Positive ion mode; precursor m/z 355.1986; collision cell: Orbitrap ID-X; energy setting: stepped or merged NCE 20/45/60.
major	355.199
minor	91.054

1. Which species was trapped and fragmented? [M+Na]+
2. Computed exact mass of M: 332.2100
3. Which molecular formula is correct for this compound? C19H28N2O3
4. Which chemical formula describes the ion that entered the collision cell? C19H28N2NaO3+
5. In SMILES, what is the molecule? CC(C)C(NC(=O)OCc1ccccc1)C(=O)NC1CCCCC1
